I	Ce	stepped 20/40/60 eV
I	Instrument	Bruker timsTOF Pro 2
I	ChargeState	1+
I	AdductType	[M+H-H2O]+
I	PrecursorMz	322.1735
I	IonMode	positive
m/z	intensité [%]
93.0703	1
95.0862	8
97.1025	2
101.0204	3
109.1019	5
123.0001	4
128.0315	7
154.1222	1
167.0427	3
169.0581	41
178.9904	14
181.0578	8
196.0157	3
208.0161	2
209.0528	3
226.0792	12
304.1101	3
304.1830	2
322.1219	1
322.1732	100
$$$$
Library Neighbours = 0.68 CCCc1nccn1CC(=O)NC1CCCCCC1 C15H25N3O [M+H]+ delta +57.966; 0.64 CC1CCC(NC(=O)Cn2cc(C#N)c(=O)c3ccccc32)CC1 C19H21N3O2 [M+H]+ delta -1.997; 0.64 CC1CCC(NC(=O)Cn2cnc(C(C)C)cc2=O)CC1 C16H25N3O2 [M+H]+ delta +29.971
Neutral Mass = 339.1758
Formula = C17H23F2N3O2
Fragments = 226.0792 C10H10F2N3O+, 181.0578 C9H7F2N2+, 169.0581 C8H7F2N2+, 128.0315 C6H4F2N+, 95.0862 C7H11+
Smiles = CC1CCC(NC(=O)CNc2cc(F)c(F)cc2NC(C)=O)CC1
